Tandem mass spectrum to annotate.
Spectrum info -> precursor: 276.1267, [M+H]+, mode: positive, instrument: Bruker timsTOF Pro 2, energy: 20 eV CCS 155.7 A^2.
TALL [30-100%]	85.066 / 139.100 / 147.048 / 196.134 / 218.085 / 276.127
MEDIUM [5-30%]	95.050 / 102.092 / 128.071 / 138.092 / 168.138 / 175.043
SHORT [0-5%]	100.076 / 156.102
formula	C12H21NO4S
smiles	CC1COCCN1C(=O)C1(S(C)(=O)=O)CCCC1
